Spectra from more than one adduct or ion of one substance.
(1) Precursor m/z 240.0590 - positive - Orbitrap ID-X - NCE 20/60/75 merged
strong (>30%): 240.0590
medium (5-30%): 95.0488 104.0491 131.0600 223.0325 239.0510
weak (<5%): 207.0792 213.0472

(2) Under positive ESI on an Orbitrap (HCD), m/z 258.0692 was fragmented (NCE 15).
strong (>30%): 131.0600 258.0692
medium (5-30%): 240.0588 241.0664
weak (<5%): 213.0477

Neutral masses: 257.0623 from 240.0590 as [M+H-H2O]+; 257.0619 from 258.0692 as [M+H]+.
FORMULA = C13H11N3OS
FRAGMENTS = from the [M+H]+ precursor, 241.0664 C13H11N3S+, 240.0588 C13H10N3S+, 131.0600 C8H7N2+
SMILES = c1ccc2[nH]c(CC(=NO)c3cccs3)nc2c1
